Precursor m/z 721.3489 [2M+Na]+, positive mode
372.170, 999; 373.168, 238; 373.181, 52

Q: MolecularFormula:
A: C18H24FN3O3
Q: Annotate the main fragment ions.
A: 372.170 C18H24FN3NaO3+
Q: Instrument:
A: Bruker timsTOF Pro 2
Q: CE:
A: stepped 20/40/60 eV
Q: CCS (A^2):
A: 262.3
